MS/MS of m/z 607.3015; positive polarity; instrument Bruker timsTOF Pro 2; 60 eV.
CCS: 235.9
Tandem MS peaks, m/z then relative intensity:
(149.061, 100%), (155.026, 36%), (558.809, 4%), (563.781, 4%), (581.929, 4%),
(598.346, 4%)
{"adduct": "[2M+H]+", "formula": "C17H21NO4", "fragments": "149.061 C9H9O2+", "smiles": "COc1cc(CNC(=O)C2CC3CCC2C3)ccc1C(=O)O"}
